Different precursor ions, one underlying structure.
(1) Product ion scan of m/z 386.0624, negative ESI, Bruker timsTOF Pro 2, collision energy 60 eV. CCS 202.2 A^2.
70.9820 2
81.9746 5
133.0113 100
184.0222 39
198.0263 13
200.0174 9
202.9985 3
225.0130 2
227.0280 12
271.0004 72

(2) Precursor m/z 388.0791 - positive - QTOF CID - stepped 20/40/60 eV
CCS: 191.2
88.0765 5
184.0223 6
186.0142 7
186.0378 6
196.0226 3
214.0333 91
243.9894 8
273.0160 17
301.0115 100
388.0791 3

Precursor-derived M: 387.0697 from 386.0624 as [M-H]-, 387.0718 from 388.0791 as [M+H]+.
formula: C18H17N3O3S2
fragments: from the [M-H]- precursor, 271.0004 C13H7N2OS2-; 227.0280 C12H7N2OS-; 81.9746 C3NS-
smiles: O=C(CSc1nc(O)c2c(-c3ccccc3)csc2n1)N1CCOCC1
